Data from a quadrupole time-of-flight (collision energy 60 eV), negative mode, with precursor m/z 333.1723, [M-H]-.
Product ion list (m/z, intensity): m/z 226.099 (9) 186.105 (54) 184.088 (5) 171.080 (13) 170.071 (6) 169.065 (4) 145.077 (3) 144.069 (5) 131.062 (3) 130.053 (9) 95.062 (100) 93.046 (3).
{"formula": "C20H22N4O", "smiles": "Cc1cc(C)n(-c2cccc(NC(=O)CC(C)c3ccncc3)c2)n1"}
